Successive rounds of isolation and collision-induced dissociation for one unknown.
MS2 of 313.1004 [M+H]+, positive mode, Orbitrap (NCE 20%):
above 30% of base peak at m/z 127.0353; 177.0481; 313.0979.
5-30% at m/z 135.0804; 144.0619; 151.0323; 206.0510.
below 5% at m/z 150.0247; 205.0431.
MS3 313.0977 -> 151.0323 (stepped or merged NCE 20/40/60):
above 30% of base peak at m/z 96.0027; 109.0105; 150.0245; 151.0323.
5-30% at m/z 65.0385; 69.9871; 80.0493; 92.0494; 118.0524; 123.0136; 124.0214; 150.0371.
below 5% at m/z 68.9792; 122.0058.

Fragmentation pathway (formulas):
C17H17N2O2S+ -(C10H10O2)-> C7H7N2S+
formula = C17H16N2O2S
smiles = Cc1ccccc1OC(C)C(=O)Nc1nc2ccccc2s1
name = N-(1,3-benzothiazol-2-yl)-2-(2-methylphenoxy)propanamide
